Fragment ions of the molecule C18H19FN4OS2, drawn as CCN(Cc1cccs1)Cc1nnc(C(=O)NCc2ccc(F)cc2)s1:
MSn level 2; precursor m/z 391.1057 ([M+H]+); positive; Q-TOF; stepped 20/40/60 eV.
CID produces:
- medium (5-30%): 154.0688,99.0065
- large (above 30% of base peak): 97.0107
